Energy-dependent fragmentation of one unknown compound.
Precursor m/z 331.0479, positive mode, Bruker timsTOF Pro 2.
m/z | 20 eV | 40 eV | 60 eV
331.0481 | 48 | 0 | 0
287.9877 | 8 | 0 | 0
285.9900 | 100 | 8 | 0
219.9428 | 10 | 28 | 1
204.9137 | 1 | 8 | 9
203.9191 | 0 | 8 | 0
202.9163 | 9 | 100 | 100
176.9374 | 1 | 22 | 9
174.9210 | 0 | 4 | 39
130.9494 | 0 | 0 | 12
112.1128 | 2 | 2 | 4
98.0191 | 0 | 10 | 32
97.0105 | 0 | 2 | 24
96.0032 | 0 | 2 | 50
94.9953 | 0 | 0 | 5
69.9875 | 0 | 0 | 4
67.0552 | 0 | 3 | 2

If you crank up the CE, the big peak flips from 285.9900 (C11H13BrNOS+) to 202.9163 (C6H4BrOS+).
Adduct: [M+H]+
Fragments: 285.9900 C11H13BrNOS+; 219.9428 C6H7BrNOS+; 202.9163 C6H4BrOS+; 176.9374 C5H6BrS+; 174.9210 C5H4BrS+; 98.0191 C5H6S+; 97.0105 C5H5S+; 96.0032 C5H4S+
Formula: C13H19BrN2OS
Smiles: Cc1cc(C(=O)NC2CCCC2N(C)C)c(Br)s1
